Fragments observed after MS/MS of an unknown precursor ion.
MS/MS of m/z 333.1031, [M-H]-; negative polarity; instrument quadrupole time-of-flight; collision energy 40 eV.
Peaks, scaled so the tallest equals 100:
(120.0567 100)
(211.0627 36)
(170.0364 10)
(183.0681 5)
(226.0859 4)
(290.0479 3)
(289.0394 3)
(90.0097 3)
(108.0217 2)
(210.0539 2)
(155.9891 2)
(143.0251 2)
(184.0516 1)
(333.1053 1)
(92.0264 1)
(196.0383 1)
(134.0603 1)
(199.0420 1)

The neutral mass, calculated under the [M-H]- assumption, is 333.1031 + 1.0073 = 334.1104 Da.
Mass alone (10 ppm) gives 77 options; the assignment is C15H18N4O3S, error +1.2 ppm, RDBE 9.
Proposed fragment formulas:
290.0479 C12H10N4O3S-, loss of C3H7
289.0394 C12H9N4O3S-, loss of C3H8
120.0567 C6H6N3-, loss of C9H11NO3S
Give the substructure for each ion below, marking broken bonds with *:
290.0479 *Oc1ccc(S(=O)(=O)Nc2nn(C)c(C)c2C#N)cc1
289.0394 *Oc1ccc(S(=O)(=O)Nc2nn(C)c(C)c2C#N)cc1
120.0567 *c1nn(C)c(C)c1C#N
Output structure c1cc(S(=O)(=O)Nc2nn(C)c(C)c2C#N)ccc1OC(C)C, formula C15H18N4O3S.
